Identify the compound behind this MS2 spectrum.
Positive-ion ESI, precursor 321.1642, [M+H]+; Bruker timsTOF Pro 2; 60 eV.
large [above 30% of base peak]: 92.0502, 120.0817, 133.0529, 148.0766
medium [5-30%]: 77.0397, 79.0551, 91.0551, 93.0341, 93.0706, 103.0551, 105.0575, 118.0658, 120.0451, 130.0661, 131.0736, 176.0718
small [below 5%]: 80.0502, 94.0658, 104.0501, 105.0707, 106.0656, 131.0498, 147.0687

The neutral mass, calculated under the [M+H]+ assumption, is 321.1642 - 1.0073 = 320.1569 Da.
My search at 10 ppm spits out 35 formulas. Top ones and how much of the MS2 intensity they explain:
C14H25FN2O3S -0.2 ppm, 100%
C17H24N2O2S +3.4 ppm, 100%
C14H22F2N2O4 +6.7 ppm, 100%
C10H21FN8OS +8.2 ppm, 99%
C14H20N6O3 -8.6 ppm, 100%
Explained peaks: C17H24N2O2S ties C14H20N6O3. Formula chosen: C17H24N2O2S (+3.4 ppm, RDBE 7).
Fragments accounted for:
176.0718 C10H10NO2+, loss of C7H15NS
148.0766 C9H10NO+, loss of C8H15NOS
133.0529 C8H7NO+, loss of C9H18NOS
131.0736 C9H9N+, loss of C8H16NO2S
120.0817 C8H10N+, loss of C9H15NO2S
92.0502 C6H6N+, loss of C11H19NO2S
77.0397 C6H5+, loss of C11H20N2O2S; phenyl
Which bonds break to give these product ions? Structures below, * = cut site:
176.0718 *C(=O)c1cccc(NC(=O)CC)c1
148.0766 *c1cccc(NC(=O)CC)c1
133.0529 *CC(=O)Nc1cccc(*)c1
92.0502 *Nc1cccc(*)c1
Conclusion: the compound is CCC(=O)Nc1cccc(C(=O)N2CCSC(C(C)C)C2)c1, formula C17H24N2O2S.
